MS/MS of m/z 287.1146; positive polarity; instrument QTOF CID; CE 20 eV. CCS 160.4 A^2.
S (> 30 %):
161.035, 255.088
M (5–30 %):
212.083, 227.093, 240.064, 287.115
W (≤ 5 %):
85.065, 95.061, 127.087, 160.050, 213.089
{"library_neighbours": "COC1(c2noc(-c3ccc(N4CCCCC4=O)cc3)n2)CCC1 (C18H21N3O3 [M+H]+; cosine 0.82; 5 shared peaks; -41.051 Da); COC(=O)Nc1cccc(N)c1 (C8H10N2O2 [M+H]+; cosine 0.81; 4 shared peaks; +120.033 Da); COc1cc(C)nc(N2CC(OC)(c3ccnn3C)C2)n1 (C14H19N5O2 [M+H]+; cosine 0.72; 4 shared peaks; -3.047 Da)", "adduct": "[M+H]+", "candidate_formulas": "C8H20Cl2N6O (-0.8 ppm), C14H14N4O3 (+2.6 ppm), C9H23ClN4S2 (+7.2 ppm); 32 CHNOPSFCl formulas within 10 ppm", "formula": "C14H14N4O3", "precursor_ion": "C14H15N4O3+", "fragments": "255.088 C13H11N4O2+; 227.093 C12H11N4O+; 85.065 C5H9O+", "smiles": "COCC1(c2noc(-c3cccc4[nH]c(=O)[nH]c34)n2)CC1", "name": "4-{3-[1-(methoxymethyl)cyclopropyl]-1,2,4-oxadiazol-5-yl}-2,3-dihydro-1H-1,3-benzodiazol-2-one"}
